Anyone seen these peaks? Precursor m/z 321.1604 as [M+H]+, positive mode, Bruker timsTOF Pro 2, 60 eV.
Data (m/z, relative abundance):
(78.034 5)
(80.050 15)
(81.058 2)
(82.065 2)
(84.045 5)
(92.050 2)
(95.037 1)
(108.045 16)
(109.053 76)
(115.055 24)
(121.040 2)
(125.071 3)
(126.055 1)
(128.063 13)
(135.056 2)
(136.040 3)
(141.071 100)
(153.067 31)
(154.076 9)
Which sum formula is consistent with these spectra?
C20H20N2O2
Which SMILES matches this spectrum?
C(C)(Cc1ccc2ccccc2c1)NC(=O)c1ccn(C)c(=O)c1
